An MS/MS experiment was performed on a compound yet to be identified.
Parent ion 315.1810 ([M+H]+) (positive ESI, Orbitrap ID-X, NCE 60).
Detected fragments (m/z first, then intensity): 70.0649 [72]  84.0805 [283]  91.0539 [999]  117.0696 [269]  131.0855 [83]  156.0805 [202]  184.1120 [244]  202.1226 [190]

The [M+H]+ assignment implies a neutral mass of 315.1810 - 1.0073 = 314.1737 Da.
Within 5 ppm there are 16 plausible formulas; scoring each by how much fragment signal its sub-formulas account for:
C12H23ClN8 +1.0 ppm, 81%
C17H22N4O2 -1.8 ppm, 100%
C10H19FN10O +3.2 ppm, 100%
C10H22N10S -3.9 ppm, 73%
Coverage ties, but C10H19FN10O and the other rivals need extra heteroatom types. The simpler C17H22N4O2 is right (-1.8 ppm; RDBE 9).
Can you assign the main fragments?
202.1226 C13H16NO+, loss of C4H7N3O
184.1120 C13H14N+, loss of C4H9N3O2
156.0805 C11H10N+, loss of C6H13N3O2
131.0855 C10H11+, loss of C7H12N4O2
117.0696 C9H9+, loss of C8H14N4O2
91.0539 C7H7+, loss of C10H16N4O2; benzyl/tropylium
84.0805 C5H10N+, loss of C12H13N3O2; tetrahydropyridinium (piperidine type)
70.0649 C4H8N+, loss of C13H15N3O2
Fragment-to-structure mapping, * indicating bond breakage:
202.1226 *C(=O)N1CCCCC1Cc1ccccc1
131.0855 *CCC(*)Cc1ccccc1
117.0696 *CC(*)Cc1ccccc1
91.0539 *Cc1ccccc1
The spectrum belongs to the C17H22N4O2 compound Cc1noc(CNC(=O)N2CCCCC2Cc2ccccc2)n1.
